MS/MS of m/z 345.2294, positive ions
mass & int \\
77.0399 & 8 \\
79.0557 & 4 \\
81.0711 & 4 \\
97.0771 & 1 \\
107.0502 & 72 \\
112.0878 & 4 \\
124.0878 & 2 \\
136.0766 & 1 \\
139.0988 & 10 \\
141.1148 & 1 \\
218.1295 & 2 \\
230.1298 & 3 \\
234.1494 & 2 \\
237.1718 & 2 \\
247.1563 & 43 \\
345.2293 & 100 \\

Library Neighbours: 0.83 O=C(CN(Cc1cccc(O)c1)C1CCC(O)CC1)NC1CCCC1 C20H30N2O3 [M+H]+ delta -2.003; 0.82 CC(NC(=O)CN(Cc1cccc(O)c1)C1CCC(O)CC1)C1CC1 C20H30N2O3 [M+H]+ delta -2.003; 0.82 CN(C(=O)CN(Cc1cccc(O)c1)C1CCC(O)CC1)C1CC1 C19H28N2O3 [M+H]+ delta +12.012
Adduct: [M+H]+
Neutral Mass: 344.2212
Candidate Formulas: C14H31F3N4S (-0.1 ppm), C19H28N4O2 (+2.6 ppm), C16H32ClF3N2 (+4.4 ppm), C16H29F5N2 (-8.6 ppm); 22 CHNOPSFCl formulas within 10 ppm
Formula: C19H28N4O2
Precursor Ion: C19H29N4O2+
Fragments: 247.1563 C13H19N4O+, 230.1298 C13H16N3O+, 139.0988 C6H11N4+, 112.0878 C5H10N3+, 107.0502 C7H7O+, 81.0711 C6H9+, 79.0557 C6H7+, 77.0399 C6H5+
Rdbe: 8
Groups: phenol; alcohol; tertiary amine; benzene ring
Smiles: CC(C)c1nc(CN(Cc2cccc(O)c2)C2CCC(O)CC2)n[nH]1
Instrument: Bruker timsTOF Pro 2
Collision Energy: 20/40/60 eV combined
Ccs: 188.0
